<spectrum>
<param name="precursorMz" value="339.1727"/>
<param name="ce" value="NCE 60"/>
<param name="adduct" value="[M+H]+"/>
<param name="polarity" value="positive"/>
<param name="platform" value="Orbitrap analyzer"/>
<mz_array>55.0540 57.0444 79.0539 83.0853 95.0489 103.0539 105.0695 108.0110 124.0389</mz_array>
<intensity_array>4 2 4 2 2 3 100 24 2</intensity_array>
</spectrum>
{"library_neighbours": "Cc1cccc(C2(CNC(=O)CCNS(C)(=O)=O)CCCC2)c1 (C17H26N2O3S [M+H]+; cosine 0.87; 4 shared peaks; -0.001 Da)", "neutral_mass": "338.1664", "candidate_formulas": "C17H26N2O3S (-2.9 ppm), C14H28Cl2N4O (+4.2 ppm), C15H25F3N2OS (+4.3 ppm); 23 CHNOPSFCl formulas within 5 ppm", "formula": "C17H26N2O3S", "fragments": "108.0110 C2H6NO2S+, 105.0695 C8H9+, 79.0539 C6H7+, 55.0540 C4H7+", "smiles": "CC(NC(=O)CN(C1CCCCC1)S(C)(=O)=O)c1ccccc1"}
